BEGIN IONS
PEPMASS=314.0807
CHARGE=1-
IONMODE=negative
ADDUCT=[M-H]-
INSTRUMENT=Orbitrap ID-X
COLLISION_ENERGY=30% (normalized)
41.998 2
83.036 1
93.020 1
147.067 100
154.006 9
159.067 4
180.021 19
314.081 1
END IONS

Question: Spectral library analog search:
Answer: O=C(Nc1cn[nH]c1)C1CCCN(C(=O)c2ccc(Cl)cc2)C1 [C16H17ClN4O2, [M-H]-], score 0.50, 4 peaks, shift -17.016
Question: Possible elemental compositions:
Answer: C15H13F4NO2 (-0.8 ppm), C13H18FN3OS2 (+1.4 ppm), C10H19F2N3O2S2 (-2.2 ppm), C15H14ClN5O (-2.3 ppm), C20H13NO3 (-5.0 ppm); 30 CHNOPSFCl formulas within 5 ppm
Question: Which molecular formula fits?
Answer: C15H14ClN5O
Question: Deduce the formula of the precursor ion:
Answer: C15H13ClN5O-
Question: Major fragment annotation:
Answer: 180.021 C9H7ClNO-
Question: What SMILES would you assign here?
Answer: O=C(NCCCc1cnc2ncnn2c1)c1cccc(Cl)c1
